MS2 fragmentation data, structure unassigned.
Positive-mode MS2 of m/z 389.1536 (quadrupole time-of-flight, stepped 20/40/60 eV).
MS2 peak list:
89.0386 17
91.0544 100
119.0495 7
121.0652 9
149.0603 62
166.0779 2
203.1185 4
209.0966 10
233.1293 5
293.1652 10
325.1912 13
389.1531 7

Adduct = [M+H]+
Neutral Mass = 388.1457
Precursor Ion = C20H25N2O4S+
Fragments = 149.0603 C9H9O2+, 91.0544 C7H7+, 89.0386 C7H5+
Diagnostic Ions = 91.0544 = benzyl/tropylium
Formula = C20H24N2O4S
Rdbe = 10
Groups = amide; methoxy; sulfonamide; benzene ring; piperazine
Smiles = COCc1cccc(C(=O)N2CCN(S(=O)(=O)Cc3ccccc3)CC2)c1
